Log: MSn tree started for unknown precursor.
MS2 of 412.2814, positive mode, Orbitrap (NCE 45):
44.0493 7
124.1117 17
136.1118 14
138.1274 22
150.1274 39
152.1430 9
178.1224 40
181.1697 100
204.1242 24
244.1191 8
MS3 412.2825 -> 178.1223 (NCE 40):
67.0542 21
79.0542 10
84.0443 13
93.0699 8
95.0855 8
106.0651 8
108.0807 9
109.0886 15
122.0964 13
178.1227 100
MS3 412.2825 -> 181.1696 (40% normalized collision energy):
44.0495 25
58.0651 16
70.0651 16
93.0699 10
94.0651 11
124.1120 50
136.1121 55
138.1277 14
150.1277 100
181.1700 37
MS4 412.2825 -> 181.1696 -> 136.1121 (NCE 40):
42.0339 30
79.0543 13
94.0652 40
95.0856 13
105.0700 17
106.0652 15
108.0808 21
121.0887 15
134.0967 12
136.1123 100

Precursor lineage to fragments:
C22H34N7O+ -(C11H18N6)-> C11H16NO+
C22H34N7O+ -(C11H13N5O)-> C11H21N2+ -(C2H7N)-> C9H14N+
{"adduct": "[M+H]+", "formula": "C22H33N7O", "smiles": "Cc1cc(C)nc(-n2nc(C)cc2NC(=O)CN2CCCC3(CCN(C)CC3)C2)n1"}
